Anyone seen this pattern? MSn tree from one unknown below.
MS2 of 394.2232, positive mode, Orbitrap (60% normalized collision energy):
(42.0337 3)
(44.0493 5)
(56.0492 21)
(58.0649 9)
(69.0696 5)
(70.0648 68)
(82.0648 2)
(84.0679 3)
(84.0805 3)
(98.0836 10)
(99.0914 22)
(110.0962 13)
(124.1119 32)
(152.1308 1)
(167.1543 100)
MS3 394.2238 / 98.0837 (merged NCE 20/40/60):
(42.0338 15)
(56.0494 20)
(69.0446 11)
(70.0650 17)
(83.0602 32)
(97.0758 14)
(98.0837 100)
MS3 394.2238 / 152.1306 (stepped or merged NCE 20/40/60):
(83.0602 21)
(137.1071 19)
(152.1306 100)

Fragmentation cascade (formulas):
C22H28N5O2+, minus C17H18N3O2 gives C5H10N2+
C22H28N5O2+, minus C13H12N3O2 gives C9H16N2+
Adduct	[M+H]+
Formula	C22H27N5O2
Smiles	Cc1onc(-c2ccccc2)c1-c1nnc(CN2CCN(C3CCCC3)CC2)o1
